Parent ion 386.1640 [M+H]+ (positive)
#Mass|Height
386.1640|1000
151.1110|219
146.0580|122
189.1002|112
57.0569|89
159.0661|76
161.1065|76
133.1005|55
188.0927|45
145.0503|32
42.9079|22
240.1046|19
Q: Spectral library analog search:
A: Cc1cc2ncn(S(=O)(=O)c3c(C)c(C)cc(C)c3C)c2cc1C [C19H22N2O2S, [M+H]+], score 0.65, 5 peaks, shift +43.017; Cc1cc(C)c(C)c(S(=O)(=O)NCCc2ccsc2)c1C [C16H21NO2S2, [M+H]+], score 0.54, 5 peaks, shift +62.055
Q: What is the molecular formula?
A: C19H23N5O2S
Q: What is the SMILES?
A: S(=O)(=O)(c1c(C)c(C)cc(C)c1C)N(C)C1CN(c2nccnc2C#N)C1
Q: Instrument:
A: Orbitrap ID-X
Q: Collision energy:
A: NCE 20%
